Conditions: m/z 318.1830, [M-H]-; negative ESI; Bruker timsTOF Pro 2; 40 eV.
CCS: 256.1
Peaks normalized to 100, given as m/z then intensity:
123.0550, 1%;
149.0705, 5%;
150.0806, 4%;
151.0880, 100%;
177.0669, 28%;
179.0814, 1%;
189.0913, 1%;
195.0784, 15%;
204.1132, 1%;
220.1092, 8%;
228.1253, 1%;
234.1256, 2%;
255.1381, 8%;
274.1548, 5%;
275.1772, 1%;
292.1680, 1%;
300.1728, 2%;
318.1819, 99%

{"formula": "C17H25N3O3", "smiles": "Cc1nc(C(C)C)[nH]c(=O)c1C(=O)N1CCOC2(CCCC2)C1"}
